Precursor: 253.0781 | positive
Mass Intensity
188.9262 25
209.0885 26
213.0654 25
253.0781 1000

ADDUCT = [M+H]+
NEUTRAL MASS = 252.0710
CANDIDATE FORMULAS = C12H10F2N2O2 (-0.8 ppm), C7H11ClF2N6 (+2.6 ppm), C14H14ClFO (-3.6 ppm); 11 CHNOPSFCl formulas within 5 ppm
FORMULA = C12H10F2N2O2
SMILES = Cc1ccccc1-n1ncc(C(=O)O)c1C(F)F
INSTRUMENT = Orbitrap ID-X
COLLISION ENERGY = NCE 20
